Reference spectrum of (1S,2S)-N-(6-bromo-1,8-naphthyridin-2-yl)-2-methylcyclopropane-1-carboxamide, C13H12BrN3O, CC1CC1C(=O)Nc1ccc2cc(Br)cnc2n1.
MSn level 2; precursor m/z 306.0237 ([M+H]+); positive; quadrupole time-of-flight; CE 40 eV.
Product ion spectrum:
m/z | Relative | label
83.0498 | 0.098 | C5H7O+
145.0636 | 0.068 | 
206.9554 | 0.084 | C8H4BrN2+
223.9823 | 1.000 | C8H7BrN3+
CCS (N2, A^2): 160.7
